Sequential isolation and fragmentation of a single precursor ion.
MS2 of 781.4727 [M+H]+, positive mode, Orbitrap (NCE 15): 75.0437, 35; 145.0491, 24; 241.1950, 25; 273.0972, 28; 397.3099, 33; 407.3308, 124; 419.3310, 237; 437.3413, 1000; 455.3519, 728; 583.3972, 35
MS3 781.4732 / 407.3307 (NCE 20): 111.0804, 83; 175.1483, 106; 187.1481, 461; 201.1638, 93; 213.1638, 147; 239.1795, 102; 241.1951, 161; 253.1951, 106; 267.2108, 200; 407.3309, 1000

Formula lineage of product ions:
C42H69O13+, minus C13H26O12 gives C29H43O+
formula	C42H68O13
np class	Terpenoids > Triterpenoids
smiles	CC1OC(OC2CCC3(C)C(CCC4(C)C3C=CC3=C5CC(C)(C)CCC5(CO)C(O)CC34C)C2(C)CO)C(O)C(OC2OC(CO)C(O)C(O)C2O)C1O
name	saikosaponin B
